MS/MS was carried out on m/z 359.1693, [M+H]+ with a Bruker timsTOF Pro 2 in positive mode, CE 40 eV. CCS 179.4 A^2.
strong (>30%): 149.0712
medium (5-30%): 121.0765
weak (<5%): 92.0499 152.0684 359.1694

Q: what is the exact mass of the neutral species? 358.1617
Elemental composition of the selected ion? C16H22F3N4O2+
Which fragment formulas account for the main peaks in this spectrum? 152.0684 C6H9F3N+; 149.0712 C8H9N2O+; 121.0765 C7H9N2+
Looking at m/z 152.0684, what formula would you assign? C6H9F3N+
The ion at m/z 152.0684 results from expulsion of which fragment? C10H13N3O2
Formula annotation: C16H21F3N4O2
From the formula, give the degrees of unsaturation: 7
Which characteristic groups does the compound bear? amide; pyridine; piperidine; trifluoromethyl
Structure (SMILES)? CC(=O)N1CC(NC(=O)c2cnccc2N(C)C)CCC1C(F)(F)F
